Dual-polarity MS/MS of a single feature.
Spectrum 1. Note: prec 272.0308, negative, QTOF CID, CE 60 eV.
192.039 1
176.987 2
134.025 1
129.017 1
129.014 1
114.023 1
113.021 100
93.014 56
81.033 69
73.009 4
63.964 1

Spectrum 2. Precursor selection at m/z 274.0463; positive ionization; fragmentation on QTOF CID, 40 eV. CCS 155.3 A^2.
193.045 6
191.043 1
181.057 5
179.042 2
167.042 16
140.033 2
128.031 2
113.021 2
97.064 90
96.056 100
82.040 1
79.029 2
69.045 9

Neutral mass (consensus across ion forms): 273.0381 from 272.0308 as [M-H]-; 273.0390 from 274.0463 as [M+H]+
1. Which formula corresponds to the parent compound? C10H9F2N3O2S
2. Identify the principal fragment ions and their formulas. from the [M-H]- precursor, 113.021 C6H3F2-, 93.014 C6H2F-, 73.009 C6H-
3. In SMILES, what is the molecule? Cn1ccc(NS(=O)(=O)c2ccc(F)c(F)c2)n1
